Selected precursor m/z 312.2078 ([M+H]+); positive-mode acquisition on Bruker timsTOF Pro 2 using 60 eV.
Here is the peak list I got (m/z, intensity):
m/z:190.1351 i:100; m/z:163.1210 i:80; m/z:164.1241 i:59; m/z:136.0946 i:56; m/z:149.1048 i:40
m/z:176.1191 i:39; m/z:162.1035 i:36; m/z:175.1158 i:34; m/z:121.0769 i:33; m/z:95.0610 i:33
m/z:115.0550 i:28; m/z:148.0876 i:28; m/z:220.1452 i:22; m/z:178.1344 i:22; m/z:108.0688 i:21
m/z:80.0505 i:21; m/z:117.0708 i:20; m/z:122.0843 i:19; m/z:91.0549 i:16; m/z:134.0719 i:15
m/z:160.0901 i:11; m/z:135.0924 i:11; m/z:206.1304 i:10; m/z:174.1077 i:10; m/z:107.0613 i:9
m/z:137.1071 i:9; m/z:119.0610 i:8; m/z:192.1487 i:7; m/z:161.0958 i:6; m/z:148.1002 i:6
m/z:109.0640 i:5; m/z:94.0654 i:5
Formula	C19H25N3O
Smiles	CC(C)(C)c1nccc(N2CCOCC2Cc2ccccc2)n1
Name	3-benzyl-4-(2-tert-butylpyrimidin-4-yl)morpholine
